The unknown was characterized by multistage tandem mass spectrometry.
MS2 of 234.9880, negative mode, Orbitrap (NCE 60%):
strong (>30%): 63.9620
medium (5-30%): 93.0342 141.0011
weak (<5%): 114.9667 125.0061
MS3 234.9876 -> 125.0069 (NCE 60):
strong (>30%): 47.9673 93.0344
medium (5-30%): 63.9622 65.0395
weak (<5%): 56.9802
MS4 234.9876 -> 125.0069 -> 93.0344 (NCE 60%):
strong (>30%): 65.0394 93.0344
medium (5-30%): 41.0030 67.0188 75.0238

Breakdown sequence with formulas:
C8H5F2O4S- -(C2F2O3)-> C6H5OS- -(S)-> C6H5O-
Q: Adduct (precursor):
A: [M-H]-
Q: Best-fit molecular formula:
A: C8H6F2O4S
Q: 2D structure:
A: O=C(O)c1ccccc1S(=O)(=O)C(F)F
Q: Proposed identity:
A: 2-difluoromethanesulfonylbenzoic acid
